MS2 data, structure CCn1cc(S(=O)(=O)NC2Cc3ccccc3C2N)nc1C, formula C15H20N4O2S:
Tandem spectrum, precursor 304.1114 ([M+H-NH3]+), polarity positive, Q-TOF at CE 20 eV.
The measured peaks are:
S 30-100%: 304.1116 / 159.0591 / 131.0737 | M 5-30%: 240.1499 / 175.0541 / 157.0434 / 130.0655 / 111.0923 | W 0-5%: 161.0561 / 141.0484
